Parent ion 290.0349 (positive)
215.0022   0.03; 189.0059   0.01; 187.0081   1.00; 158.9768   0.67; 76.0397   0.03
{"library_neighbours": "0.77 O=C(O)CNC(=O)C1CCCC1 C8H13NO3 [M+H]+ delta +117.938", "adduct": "[M+H]+", "formula": "C12H13Cl2NO3", "precursor_ion": "C12H14Cl2NO3+", "fragments": "215.0022 C10H9Cl2O+, 187.0081 C9H9Cl2+, 158.9768 C7H5Cl2+", "neutral_losses": "C2H5NO2 (glycine) to 215.0022", "groups": "carboxylic acid, amide, benzene ring, aryl chloride", "smiles": "CC(Cc1ccc(Cl)cc1Cl)C(=O)NCC(=O)O", "instrument": "Bruker timsTOF Pro 2", "collision_energy": "20 eV", "ccs": "160.1"}
